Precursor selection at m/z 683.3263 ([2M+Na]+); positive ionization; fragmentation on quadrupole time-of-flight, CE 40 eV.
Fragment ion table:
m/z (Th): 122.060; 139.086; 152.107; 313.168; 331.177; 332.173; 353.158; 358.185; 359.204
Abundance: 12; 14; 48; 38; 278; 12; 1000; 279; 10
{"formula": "C17H22N4O3", "rdbe": "9", "smiles": "COc1cccnc1CNC(=O)c1c2c(nn1C)C(C)OC(C)C2", "name": "rac-(5R,7S)-N-[(3-methoxypyridin-2-yl)methyl]-2,5,7-trimethyl-2H,4H,5H,7H-pyrano[3,4-c]pyrazole-3-carboxamide"}
